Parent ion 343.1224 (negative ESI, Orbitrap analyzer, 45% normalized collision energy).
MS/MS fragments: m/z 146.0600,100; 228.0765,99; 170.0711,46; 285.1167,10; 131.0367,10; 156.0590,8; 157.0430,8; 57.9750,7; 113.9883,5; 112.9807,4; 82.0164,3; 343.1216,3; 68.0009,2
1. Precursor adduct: [M-H]-
2. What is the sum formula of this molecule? C17H20N4O2S
3. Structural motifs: amide, benzene ring, indole
4. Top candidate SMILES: c1(NC(=O)COc2cccc3c2ccn3C)nnc(CC(C)C)s1
